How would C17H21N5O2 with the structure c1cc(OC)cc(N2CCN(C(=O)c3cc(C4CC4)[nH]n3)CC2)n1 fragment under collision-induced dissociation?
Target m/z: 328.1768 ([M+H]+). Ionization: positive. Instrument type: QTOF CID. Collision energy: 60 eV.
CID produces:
strong (>30%): 77.039 135.056 151.087 134.072
medium (5-30%): 108.045 106.041 80.049 119.062 108.069 125.071 177.103
